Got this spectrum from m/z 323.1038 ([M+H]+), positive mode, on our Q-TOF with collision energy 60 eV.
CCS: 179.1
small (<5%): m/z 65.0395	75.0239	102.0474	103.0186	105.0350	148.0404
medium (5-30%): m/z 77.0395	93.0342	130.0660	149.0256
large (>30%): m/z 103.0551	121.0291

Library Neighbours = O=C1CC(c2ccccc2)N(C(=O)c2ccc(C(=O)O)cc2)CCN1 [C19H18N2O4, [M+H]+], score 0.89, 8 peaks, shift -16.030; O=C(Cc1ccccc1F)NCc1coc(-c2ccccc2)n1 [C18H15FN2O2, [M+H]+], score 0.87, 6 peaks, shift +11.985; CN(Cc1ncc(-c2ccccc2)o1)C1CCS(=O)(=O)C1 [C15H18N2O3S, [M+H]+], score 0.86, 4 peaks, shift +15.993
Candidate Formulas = C18H14N2O4 (+3.6 ppm), C13H20FO6P (-5.1 ppm), C13H12F2N6O2 (-7.6 ppm); 71 CHNOPSFCl formulas within 10 ppm
Formula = C18H14N2O4
Smiles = O=C(O)c1cccc(C(=O)NCc2coc(-c3ccccc3)n2)c1
Name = 3-{[(2-phenyl-1,3-oxazol-4-yl)methyl]carbamoyl}benzoic acid
